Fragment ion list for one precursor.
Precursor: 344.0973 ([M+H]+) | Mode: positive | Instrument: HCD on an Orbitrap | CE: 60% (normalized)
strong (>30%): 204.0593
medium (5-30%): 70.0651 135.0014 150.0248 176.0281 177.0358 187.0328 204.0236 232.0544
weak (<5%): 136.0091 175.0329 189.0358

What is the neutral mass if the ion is [M+H]+? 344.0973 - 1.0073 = 343.0900 Da.
Formula: C16H14FN5OS, -0.8 ppm, RDBE 12 (one of 42 candidates at 5 ppm).
Identify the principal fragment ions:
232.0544 C11H10N3OS+, loss of C5H5FN2
204.0593 C10H10N3S+, loss of C6H5FN2O
187.0328 C10H7N2S+, loss of C6H8FN3O
176.0281 C8H6N3S+, loss of C8H9FN2O
135.0014 C6H3N2S+, loss of C10H12FN3O
70.0651 C4H8N+, loss of C12H7FN4OS; pyrrolinium (proline/pyrrolidine immonium)
Bond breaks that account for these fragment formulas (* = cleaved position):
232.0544 *C(=O)C1CCCN1c1ncnc2sccc12
204.0593 *C1CCCN1c1ncnc2sccc12
176.0281 *CCN(*)c1ncnc2sccc12
135.0014 *c1ncnc2sccc12
Result: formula C16H14FN5OS, SMILES O=C(Nc1ccncc1F)C1CCCN1c1ncnc2sccc12
